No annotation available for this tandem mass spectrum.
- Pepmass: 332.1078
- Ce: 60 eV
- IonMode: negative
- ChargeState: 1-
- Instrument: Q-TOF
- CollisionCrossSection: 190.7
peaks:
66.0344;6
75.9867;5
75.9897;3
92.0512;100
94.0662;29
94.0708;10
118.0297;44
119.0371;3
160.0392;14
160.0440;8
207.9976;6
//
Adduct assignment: [M-H]-. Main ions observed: 118.0297 C7H4NO-; 94.0662 C6H8N-; 92.0512 C6H6N-. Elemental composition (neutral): C16H19N3O3S. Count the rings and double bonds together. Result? 9. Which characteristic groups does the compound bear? amide; nitrile; benzene ring. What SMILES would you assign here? CS(C)(=O)=NC(=O)c1ccc(NC(=O)C2(C#N)CCCC2)cc1.
